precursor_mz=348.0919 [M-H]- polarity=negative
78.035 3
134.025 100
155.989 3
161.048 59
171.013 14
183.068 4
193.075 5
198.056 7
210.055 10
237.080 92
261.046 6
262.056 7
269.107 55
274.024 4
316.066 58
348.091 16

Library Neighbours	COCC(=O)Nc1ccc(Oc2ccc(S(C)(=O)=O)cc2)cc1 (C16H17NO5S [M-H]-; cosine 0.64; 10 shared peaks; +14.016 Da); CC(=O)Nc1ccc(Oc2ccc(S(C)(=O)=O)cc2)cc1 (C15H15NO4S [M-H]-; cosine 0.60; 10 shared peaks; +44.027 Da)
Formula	C17H19NO5S
Fragments	316.066 C16H14NO4S-; 269.107 C16H15NO3-; 171.013 C7H7O3S-; 161.048 C9H7NO2-; 134.025 C7H4NO2-
Smiles	COC(C)C(=O)Nc1ccc(Oc2ccc(S(C)(=O)=O)cc2)cc1
Instrument	Bruker timsTOF Pro 2
Collision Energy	40 eV
Ccs	193.7
